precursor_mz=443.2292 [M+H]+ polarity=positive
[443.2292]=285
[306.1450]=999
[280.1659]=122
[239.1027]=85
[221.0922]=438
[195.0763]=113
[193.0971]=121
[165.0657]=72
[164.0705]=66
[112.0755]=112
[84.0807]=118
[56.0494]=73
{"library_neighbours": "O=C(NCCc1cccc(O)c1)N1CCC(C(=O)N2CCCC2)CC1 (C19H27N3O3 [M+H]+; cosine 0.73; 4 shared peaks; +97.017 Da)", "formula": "C23H30N4O5", "diagnostic_ions": "84.0807 = tetrahydropyridinium (piperidine type)", "name": "N-(4-METHOXY-2-METHYLPHENYL)-4-[5-METHYL-4-(MORPHOLINE-4-CARBONYL)-1,3-OXAZOL-2-YL]PIPERIDINE-1-CARBOXAMIDE", "smiles": "COc1ccc(NC(=O)N2CCC(c3nc(C(=O)N4CCOCC4)c(C)o3)CC2)c(C)c1", "instrument": "Orbitrap ID-X, MSn scans merged into one pseudo-MS2", "collision_energy": "merged NCE 20/30/40/60"}
